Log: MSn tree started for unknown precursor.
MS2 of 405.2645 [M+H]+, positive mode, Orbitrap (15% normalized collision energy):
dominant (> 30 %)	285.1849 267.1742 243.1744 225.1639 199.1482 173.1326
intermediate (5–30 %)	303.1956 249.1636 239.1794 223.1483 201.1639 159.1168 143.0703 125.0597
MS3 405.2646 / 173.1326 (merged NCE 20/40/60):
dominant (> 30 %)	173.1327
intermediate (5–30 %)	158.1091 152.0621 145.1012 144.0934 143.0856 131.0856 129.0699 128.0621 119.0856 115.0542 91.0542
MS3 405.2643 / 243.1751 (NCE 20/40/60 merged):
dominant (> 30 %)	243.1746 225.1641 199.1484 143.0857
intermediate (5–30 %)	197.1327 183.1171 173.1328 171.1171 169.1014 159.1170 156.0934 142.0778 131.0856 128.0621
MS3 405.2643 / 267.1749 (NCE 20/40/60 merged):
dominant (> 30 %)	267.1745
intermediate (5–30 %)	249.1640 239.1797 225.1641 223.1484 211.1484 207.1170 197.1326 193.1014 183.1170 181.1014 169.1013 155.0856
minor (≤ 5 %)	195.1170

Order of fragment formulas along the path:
C24H37O5+, minus C11H20O5 gives C13H17+
C24H37O5+, minus C7H14O4 gives C17H23O+
C24H37O5+, minus C5H14O4 gives C19H23O+
Molecular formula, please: C24H36O5
What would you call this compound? lovastatin
Candidate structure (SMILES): CCC(C)C(=O)OC1CC(C)C=C2C=CC(C)C(CCC3CC(O)CC(=O)O3)C21
